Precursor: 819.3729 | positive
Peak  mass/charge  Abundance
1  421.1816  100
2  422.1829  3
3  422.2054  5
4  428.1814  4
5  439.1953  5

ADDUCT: [2M+Na]+
NEUTRAL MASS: 398.1930
FORMULA: C19H25F3N4O2
INSTRUMENT: Bruker timsTOF Pro 2
COLLISION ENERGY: 20 eV
CCS: 270.5
